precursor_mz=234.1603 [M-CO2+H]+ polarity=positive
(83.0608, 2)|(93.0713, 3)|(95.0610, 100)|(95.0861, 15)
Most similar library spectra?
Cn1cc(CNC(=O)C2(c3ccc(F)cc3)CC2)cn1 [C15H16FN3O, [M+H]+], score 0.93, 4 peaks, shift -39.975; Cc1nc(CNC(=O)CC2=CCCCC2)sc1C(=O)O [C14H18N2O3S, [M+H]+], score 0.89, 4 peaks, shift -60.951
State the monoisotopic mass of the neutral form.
277.1426
Formulas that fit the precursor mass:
C14H19N3O3 (+0.8 ppm), C12H21F2N3S (+1.5 ppm), C8H20N7O2P (+4.5 ppm), C9H19F4N3O2 (+5.5 ppm), C13H24ClNO3 (-5.8 ppm); 12 CHNOPSFCl formulas within 10 ppm
Molecular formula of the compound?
C14H19N3O3
What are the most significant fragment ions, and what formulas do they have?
95.0861 C7H11+; 95.0610 C5H7N2+
Deduced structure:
Cn1nccc1C(NC(=O)C1CCC=CCC1)C(=O)O
MS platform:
Bruker timsTOF Pro 2
Which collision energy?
40 eV
CCS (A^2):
158.1
